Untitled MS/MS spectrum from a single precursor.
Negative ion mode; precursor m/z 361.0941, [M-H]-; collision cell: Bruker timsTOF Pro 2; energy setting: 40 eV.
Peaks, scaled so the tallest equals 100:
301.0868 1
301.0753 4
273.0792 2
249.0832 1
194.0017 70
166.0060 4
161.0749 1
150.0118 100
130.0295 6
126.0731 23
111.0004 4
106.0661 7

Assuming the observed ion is [M-H]-, M is 361.0941 + 1.0073 = 362.1014 Da.
119 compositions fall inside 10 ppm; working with C16H18ClF3N2O2 (+1.3 ppm; RDBE 7).
Going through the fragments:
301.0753 C16H14ClN2O2-, loss of F3H3
194.0017 C9H5ClNO2-, loss of C7H12F3N
166.0060 C8H5ClNO-, loss of C8H12F3NO
150.0118 C8H5ClN-, loss of C8H12F3NO2
130.0295 C8H4NO-, loss of C8H13ClF3NO
111.0004 C6H4Cl-, loss of C10H13F3N2O2
106.0661 C7H8N-, loss of C9H9ClF3NO2
Candidate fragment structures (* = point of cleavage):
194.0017 *C(=O)CNC(=O)c1cccc(Cl)c1
166.0060 *CNC(=O)c1cccc(Cl)c1
130.0295 *CNC(=O)c1cccc(*)c1
111.0004 *c1cccc(Cl)c1
Record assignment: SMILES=CC1(C)C(C(F)(F)F)CCN1C(=O)CNC(=O)c1cccc(Cl)c1; formula=C16H18ClF3N2O2
Isomers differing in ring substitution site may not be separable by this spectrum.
